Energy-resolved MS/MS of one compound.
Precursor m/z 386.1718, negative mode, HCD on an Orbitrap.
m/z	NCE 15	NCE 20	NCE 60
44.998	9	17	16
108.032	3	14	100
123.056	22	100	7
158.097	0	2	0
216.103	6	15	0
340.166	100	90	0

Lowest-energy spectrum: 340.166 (C19H22N3O3-) on top. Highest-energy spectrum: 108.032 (C5H4N2O-) on top.
{"adduct": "[M+HCOO]-", "fragments": "340.166 C19H22N3O3-, 216.103 C13H14NO2-, 123.056 C6H7N2O-, 108.032 C5H4N2O-", "formula": "C19H23N3O3", "smiles": "COc1ccc(NC(=O)NC(CC2CCOC2)c2ccccc2)cn1"}
